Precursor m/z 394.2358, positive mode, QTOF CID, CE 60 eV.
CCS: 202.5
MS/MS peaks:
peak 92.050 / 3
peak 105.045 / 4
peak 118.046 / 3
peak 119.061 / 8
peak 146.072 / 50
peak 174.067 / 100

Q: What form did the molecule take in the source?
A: [M+H]+
Q: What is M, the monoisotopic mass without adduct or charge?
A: 393.2277
Q: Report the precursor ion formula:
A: C21H28N7O+
Q: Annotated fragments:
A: 174.067 C9H8N3O+; 146.072 C8H8N3+; 119.061 C7H7N2+; 105.045 C6H5N2+
Q: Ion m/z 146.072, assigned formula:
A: C8H8N3+
Q: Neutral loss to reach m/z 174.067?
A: C12H20N4
Q: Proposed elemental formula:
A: C21H27N7O
Q: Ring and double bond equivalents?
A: 12
Q: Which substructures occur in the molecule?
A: amide, pyridine, piperidine, pyrazole
Q: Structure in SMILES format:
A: Cc1nn(C)c2ncc(C(=O)N3CCCC(c4nnc5n4CCCCC5)C3)cc12
